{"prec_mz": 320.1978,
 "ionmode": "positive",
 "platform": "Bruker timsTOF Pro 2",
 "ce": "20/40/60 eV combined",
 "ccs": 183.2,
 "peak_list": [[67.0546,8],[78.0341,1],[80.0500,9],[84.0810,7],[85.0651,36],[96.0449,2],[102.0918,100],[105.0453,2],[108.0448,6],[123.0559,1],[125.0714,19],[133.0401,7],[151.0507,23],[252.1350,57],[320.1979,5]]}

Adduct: [M+H]+
Formula: C17H25N3O3
Smiles: O=C(NCc1ccnc(OC2CCCC2)c1)NCC1CCCO1
